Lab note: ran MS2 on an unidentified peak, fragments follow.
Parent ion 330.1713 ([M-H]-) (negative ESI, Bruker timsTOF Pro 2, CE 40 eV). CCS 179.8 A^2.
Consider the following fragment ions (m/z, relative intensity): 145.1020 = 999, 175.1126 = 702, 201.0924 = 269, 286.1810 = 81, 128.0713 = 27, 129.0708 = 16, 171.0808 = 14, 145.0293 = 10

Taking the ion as [M-H]-, the neutral mass is 330.1713 + 1.0073 = 331.1786 Da.
Even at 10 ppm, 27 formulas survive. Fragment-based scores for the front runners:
C19H25NO4 +0.7 ppm, 100%
C12H25N7O2S -1.4 ppm, 99%
C9H23F2N7O4 +1.9 ppm, 100%
C16H26FNO5 -2.8 ppm, 98%
C15H21N7O2 +8.8 ppm, 96%
Candidate C19H25NO4 preferred (+0.7 ppm, RDBE 8); candidates such as C9H23F2N7O4 achieve the same coverage only with more heteroatom kinds.
Interpreting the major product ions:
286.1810 C18H24NO2-, loss of carbon dioxide (CO2)
201.0924 C13H13O2-, loss of C6H11NO2
175.1126 C12H15O-, loss of C7H9NO3
145.1020 C11H13-, loss of C8H11NO4
Fragment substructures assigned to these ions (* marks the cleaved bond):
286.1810 *CC1CCCN1C(=O)C1(c2ccccc2C)CCOCC1
201.0924 *C(=O)C1(c2ccccc2C)CCOCC1
175.1126 *C1(c2ccccc2C)CCOCC1
All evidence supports C19H25NO4 with the connectivity c1cccc(C)c1C1(C(=O)N2CCCC2CC(=O)O)CCOCC1.
